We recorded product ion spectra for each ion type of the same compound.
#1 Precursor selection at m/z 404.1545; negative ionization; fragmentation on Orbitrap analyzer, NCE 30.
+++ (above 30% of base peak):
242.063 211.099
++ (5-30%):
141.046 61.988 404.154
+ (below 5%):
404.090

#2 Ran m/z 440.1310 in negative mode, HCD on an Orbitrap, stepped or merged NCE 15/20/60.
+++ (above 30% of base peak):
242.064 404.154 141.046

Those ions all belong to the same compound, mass 405.1618 from 404.1545 as [M-H]-, 405.1616 from 440.1310 as [M+Cl]-.
From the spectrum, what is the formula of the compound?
C22H23N5OS
Which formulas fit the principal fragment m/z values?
from the [M+Cl]- precursor, 404.154 C22H22N5OS-
Structural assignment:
CCn1c(SCC(=O)NCCc2ccccc2)nnc1-c1c[nH]c2ccccc12
